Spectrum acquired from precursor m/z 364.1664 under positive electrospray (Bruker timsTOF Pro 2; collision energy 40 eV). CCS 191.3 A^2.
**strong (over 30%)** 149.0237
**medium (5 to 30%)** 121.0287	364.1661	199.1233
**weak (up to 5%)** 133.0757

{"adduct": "[M+H]+", "candidate_formulas": "C21H21N3O3 (+2.3 ppm), C19H23F2N3S (+2.9 ppm), C14H28ClF2NO5 (-9.0 ppm); 68 CHNOPSFCl formulas within 10 ppm", "formula": "C21H21N3O3", "fragments": "199.1233 C13H15N2+, 149.0237 C8H5O3+, 121.0287 C7H5O2+", "smiles": "O=C(O)c1ccc(C(=O)N2CCC(Cc3nc4ccccc4[nH]3)CC2)cc1", "name": "4-{4-[(1H-1,3-benzodiazol-2-yl)methyl]piperidine-1-carbonyl}benzoic acid"}
